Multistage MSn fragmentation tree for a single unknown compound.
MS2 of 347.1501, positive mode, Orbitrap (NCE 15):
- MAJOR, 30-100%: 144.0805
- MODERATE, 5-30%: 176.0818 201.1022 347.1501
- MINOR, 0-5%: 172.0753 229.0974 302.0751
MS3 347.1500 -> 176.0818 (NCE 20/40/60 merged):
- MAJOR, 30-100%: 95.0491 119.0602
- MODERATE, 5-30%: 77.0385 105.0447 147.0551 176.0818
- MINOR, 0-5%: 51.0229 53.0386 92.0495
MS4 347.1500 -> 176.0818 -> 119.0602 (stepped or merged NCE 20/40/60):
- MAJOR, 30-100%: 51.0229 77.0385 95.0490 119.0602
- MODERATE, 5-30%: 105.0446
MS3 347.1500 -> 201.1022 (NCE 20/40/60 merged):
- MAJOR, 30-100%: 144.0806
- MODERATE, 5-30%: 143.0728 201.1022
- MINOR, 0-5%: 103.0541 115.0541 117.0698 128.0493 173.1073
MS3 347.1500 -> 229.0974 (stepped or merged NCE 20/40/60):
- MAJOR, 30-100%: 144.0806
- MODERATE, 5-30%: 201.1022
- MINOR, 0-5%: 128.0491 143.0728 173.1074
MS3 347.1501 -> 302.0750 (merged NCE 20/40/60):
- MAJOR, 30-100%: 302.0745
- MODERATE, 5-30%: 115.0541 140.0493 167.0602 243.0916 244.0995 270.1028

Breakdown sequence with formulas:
C20H19N4O2+ -(C11H9NO)-> C9H10N3O+ -(C2H3NO)-> C7H7N2+
C20H19N4O2+ -(C8H6N2O)-> C12H13N2O+
adduct	[M+H]+
formula	C20H18N4O2
smiles	Cn1cc(CC(=O)NCc2nc(-c3ccccc3)no2)c2ccccc21
